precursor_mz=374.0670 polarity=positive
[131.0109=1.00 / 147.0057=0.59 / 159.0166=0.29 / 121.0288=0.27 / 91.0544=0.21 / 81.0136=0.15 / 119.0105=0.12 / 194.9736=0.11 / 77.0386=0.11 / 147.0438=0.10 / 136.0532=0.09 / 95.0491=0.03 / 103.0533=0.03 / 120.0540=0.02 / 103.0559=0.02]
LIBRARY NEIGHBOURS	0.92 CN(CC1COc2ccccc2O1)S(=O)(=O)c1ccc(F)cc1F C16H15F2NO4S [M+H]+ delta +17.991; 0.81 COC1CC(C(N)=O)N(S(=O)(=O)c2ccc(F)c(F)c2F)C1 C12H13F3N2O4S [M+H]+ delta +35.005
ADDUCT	[M+H]+
FORMULA	C16H14F3NO4S
PRECURSOR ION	C16H15F3NO4S+
SMILES	CN(CC1COc2ccccc2O1)S(=O)(=O)c1ccc(F)c(F)c1F
NAME	N-[(2,3-dihydro-1,4-benzodioxin-2-yl)methyl]-2,3,4-trifluoro-N-methylbenzene-1-sulfonamide
INSTRUMENT	Bruker timsTOF Pro 2
COLLISION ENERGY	60 eV
CCS	164.0
